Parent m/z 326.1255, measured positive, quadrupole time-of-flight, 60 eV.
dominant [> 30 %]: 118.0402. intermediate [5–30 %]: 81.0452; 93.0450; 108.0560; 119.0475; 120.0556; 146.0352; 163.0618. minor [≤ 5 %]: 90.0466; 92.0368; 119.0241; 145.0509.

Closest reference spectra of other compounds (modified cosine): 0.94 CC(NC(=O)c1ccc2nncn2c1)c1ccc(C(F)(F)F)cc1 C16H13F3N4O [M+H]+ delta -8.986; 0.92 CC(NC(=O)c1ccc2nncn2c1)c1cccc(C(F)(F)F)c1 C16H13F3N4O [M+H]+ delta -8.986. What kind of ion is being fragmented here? [M+H]+. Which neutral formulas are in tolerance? C8H17ClFN9O2 (+1.4 ppm), C16H15N5O3 (+2.3 ppm), C14H20N3O4P (-2.8 ppm), C11H16ClN9O (+4.9 ppm); 44 CHNOPSFCl formulas within 10 ppm. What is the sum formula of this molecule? C16H15N5O3. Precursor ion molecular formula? C16H16N5O3+. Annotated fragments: 163.0618 C7H7N4O+, 120.0556 C6H6N3+, 118.0402 C6H4N3+. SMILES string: CCC(NC(=O)c1ccc2nncn2c1)c1cccc([N+](=O)[O-])c1.
